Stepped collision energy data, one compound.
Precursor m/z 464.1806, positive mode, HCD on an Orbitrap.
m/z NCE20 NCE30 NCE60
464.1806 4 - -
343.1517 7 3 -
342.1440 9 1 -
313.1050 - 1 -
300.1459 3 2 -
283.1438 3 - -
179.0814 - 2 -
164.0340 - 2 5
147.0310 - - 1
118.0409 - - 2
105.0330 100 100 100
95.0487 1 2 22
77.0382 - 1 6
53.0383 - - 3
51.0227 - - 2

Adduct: [M+H]+
Fragments: 105.0330 C7H5O+
Formula: C25H25N3O6
Smiles: CCOc1cc(NC(=O)c2ccc(C)c([N+](=O)[O-])c2)c(OCC)cc1NC(=O)c1ccccc1
